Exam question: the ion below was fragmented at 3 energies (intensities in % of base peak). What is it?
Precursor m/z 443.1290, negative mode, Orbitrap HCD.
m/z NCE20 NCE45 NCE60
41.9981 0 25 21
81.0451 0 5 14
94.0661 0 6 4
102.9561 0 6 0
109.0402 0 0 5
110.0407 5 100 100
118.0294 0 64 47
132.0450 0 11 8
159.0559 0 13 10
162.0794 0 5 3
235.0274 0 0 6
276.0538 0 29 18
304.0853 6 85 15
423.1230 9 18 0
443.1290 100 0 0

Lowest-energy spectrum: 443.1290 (C22H21ClFN4O3-) on top. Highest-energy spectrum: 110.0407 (C6H5FN-) on top.
adduct	[M-H]-
fragments	423.1230 C22H20ClN4O3-; 304.0853 C15H15ClN3O2-; 276.0538 C13H11ClN3O2-; 159.0559 C9H7N2O-; 132.0450 C8H6NO-; 118.0294 C7H4NO-; 110.0407 C6H5FN-; 81.0451 C4H5N2-
formula	C22H22ClFN4O3
smiles	O=C(CN1CCC2(CC1)NC(=O)N(Cc1ccc(Cl)cc1)C2=O)Nc1ccccc1F
